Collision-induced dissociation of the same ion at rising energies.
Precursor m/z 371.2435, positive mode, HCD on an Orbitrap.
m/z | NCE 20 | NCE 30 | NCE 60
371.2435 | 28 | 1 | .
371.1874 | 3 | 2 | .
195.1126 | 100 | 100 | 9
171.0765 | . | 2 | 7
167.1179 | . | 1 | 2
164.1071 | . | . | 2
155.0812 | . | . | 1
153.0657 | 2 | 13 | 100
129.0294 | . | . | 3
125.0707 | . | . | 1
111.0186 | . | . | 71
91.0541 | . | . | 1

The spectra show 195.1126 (C10H15N2O2+) as the strongest signal at low energy, with 153.0657 (C7H9N2O2+) taking its place at high energy.
ADDUCT: [M+H]+
FORMULA: C21H30N4O2
SMILES: CCCOc1nn(CCC)cc1C(=O)N1CCN(Cc2ccccc2)CC1
